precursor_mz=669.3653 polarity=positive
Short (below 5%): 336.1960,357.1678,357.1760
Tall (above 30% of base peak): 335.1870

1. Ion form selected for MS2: [2M+H]+
2. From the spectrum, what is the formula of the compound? C20H22N4O
3. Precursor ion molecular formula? C40H45N8O2+
4. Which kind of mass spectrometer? Bruker timsTOF Pro 2
5. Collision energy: 20 eV
6. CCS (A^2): 251.3
